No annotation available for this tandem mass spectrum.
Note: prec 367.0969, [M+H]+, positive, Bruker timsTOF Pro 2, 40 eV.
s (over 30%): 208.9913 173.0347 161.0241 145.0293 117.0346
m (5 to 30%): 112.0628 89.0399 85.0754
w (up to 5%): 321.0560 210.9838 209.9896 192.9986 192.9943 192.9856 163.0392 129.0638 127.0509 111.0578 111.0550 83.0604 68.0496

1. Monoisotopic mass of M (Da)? 366.0886
2. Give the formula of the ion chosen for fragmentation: C16H19N2O6S+
3. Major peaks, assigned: 208.9913 C9H5O4S+, 145.0293 C9H5O2+, 117.0346 C8H5O+
4. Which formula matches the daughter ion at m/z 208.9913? C9H5O4S+
5. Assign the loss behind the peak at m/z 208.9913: C7H14N2O2
6. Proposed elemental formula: C16H18N2O6S
7. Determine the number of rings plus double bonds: 9
8. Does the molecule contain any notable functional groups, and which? sulfonamide; carbamate; benzene ring; piperazine
9. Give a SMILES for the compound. CCOC(=O)N1CCN(S(=O)(=O)c2ccc3oc(=O)ccc3c2)CC1
